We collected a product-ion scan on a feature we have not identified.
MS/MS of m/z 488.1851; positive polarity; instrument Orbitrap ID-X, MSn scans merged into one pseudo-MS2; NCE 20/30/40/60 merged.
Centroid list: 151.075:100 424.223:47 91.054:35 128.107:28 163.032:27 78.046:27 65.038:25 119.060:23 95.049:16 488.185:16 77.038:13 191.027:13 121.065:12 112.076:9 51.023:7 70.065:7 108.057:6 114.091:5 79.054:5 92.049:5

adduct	[M+H]+
formula	C24H29N3O6S
smiles	COc1cc(CS(=O)(=O)c2nc3ccccc3n2CC(=O)N2CC(C)OC(C)C2)cc(OC)c1
